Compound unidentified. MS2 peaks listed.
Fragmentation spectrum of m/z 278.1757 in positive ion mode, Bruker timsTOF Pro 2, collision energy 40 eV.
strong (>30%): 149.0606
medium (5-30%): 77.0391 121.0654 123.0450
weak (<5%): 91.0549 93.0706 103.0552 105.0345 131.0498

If [M+H]+ is correct, the neutral compound is 278.1757 - 1.0073 = 277.1684 Da.
Exam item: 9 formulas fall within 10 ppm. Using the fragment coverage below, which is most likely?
C9H23N7OS -0.2 ppm, 83%
C16H23NO3 +2.3 ppm, 100%
C14H25F2NS +3.1 ppm, 2%
C11H24ClN5O +5.4 ppm, 81%
C14H20FN5 -6.7 ppm, 9%
Taking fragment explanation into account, C16H23NO3 ranks highest (+2.3 ppm; RDBE 6).
Main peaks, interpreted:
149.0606 C9H9O2+, loss of C7H15NO
123.0450 C7H7O2+, loss of C9H17NO
121.0654 C8H9O+, loss of C8H15NO2
105.0345 C7H5O+, loss of C9H19NO2
93.0706 C7H9+, loss of C9H15NO3
77.0391 C6H5+, loss of C10H19NO3; phenyl
Output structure CC(O)C1CCCCN1Cc1ccc2c(c1)OCCO2, formula C16H23NO3.
